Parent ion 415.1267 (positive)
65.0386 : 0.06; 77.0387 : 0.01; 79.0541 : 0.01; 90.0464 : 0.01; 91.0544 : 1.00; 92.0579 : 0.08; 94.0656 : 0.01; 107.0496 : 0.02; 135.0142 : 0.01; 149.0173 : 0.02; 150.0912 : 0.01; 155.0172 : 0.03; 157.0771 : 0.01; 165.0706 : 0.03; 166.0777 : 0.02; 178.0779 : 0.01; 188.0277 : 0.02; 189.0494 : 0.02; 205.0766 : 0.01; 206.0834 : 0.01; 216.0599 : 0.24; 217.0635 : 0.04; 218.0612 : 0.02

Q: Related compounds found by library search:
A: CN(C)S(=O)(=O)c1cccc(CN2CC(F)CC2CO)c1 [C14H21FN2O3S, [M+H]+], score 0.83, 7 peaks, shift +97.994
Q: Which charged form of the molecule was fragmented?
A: [M+H]+
Q: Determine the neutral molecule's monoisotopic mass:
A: 414.1184
Q: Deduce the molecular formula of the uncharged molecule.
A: C20H22N4O2S2
Q: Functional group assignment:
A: sulfonamide; thioether; benzene ring
Q: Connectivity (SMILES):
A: n1(-c2ccccc2)nc(SCc2cccc(S(=O)(=O)N(C)C)c2)nc1C1CC1
Q: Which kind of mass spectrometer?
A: Bruker timsTOF Pro 2
Q: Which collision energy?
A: 60 eV
Q: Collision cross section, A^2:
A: 190.3
